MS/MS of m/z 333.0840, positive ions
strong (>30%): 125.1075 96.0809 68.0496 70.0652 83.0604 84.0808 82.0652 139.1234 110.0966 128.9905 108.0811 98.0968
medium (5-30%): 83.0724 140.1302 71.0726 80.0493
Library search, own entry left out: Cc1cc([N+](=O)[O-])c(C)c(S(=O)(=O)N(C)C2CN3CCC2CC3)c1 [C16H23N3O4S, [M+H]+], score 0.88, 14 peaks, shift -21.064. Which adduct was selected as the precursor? [M+H]+. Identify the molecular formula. C14H18ClFN2O2S. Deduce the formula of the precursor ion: C14H19ClFN2O2S+. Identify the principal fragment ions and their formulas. 125.1075 C7H13N2+; 96.0809 C6H10N+; 68.0496 C4H6N+. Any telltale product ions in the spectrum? 84.0808 = tetrahydropyridinium (piperidine type). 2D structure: CN(C1CN2CCC1CC2)S(=O)(=O)c1cc(F)cc(Cl)c1. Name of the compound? N-{1-azabicyclo[2.2.2]octan-3-yl}-3-chloro-5-fluoro-N-methylbenzene-1-sulfonamide. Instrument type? Bruker timsTOF Pro 2. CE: 60 eV. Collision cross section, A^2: 175.2.
